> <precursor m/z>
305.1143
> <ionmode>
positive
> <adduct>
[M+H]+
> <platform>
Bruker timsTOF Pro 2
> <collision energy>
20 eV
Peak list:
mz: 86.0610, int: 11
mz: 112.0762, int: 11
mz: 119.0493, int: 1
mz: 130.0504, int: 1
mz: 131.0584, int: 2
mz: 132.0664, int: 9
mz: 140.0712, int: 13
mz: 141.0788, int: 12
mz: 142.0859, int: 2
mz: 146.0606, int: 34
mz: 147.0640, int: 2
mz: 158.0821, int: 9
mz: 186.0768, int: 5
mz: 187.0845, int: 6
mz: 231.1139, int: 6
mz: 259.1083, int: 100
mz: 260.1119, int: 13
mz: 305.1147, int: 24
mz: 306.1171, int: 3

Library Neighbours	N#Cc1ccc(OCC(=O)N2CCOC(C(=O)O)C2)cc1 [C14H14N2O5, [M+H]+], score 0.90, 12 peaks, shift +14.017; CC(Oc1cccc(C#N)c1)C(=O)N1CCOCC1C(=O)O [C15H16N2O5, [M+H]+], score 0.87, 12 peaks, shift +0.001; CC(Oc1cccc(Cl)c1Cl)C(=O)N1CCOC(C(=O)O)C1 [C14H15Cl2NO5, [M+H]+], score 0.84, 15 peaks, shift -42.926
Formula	C15H16N2O5
Groups	carboxylic acid; amide; nitrile; benzene ring; morpholine
Smiles	CC(Oc1ccccc1C#N)C(=O)N1CCOC(C(=O)O)C1
